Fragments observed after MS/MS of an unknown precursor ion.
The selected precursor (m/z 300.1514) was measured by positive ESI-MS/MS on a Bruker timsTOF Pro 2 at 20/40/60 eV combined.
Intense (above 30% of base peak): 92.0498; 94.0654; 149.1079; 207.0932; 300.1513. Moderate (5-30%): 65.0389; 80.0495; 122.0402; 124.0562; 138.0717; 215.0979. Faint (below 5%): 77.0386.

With [M+H]+ as the ion type, we get M = 300.1514 - 1.0073 = 299.1441.
Of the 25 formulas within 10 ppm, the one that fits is C17H18FN3O (+2.5 ppm, RDBE 10).
Formulas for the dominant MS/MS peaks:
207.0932 C11H12FN2O+, loss of C6H7N
138.0717 C8H9FN+, loss of C9H10N2O
124.0562 C7H7FN+, loss of C10H12N2O
122.0402 C7H5FN+, loss of C10H14N2O
94.0654 C6H8N+, loss of C11H11FN2O
92.0498 C6H6N+, loss of C11H13FN2O
80.0495 C5H6N+, loss of C12H13FN2O
77.0386 C6H5+, loss of C11H14FN3O; phenyl
65.0389 C5H5+, loss of C12H14FN3O
Interpreted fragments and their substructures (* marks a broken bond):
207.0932 *N(C)C1CCN(c2ccccc2F)C1=O
138.0717 *CCN(*)c1ccccc1F
124.0562 *CN(*)c1ccccc1F
122.0402 *CN(*)c1ccccc1F
Output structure CN(Cc1cccnc1)C1CCN(c2ccccc2F)C1=O, formula C17H18FN3O.
